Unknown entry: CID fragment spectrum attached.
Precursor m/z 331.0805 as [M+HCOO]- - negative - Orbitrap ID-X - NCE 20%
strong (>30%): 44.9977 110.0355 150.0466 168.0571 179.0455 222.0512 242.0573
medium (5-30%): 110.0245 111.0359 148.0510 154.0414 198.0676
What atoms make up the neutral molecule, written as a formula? C9H11FN6O4. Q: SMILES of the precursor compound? [N-]=[N+]=NC1(CO)OC(n2ccc(N)nc2=O)C(F)C1O. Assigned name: Azvudine.
